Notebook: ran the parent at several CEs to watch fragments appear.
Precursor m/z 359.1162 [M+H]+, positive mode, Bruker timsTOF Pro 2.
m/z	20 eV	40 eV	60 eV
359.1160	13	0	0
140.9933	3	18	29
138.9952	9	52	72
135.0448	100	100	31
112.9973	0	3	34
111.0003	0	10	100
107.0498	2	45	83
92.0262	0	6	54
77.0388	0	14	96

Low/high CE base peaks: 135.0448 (C8H7O2+) / 111.0003 (C6H4Cl+).
Q: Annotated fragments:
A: 138.9952 C7H4ClO+, 135.0448 C8H7O2+, 111.0003 C6H4Cl+, 107.0498 C7H7O+, 77.0388 C6H5+
Q: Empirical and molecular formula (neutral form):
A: C19H19ClN2O3
Q: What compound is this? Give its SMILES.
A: COc1cccc(C(=O)N2CCN(C(=O)c3ccccc3Cl)CC2)c1
